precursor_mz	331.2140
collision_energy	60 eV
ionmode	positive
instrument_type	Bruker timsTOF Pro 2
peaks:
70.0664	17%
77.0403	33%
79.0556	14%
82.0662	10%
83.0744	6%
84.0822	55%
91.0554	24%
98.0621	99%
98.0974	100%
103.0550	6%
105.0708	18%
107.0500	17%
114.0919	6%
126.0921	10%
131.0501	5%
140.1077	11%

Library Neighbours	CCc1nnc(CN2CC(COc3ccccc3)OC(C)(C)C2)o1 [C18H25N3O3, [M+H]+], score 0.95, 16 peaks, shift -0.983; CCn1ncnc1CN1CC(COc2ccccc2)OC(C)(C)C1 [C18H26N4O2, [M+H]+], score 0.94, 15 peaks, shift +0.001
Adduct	[M+H]+
Formula	C18H26N4O2
Name	4-[(4,5-dimethyl-4H-1,2,4-triazol-3-yl)methyl]-2,2-dimethyl-6-(phenoxymethyl)morpholine
Smiles	Cc1nnc(CN2CC(COc3ccccc3)OC(C)(C)C2)n1C
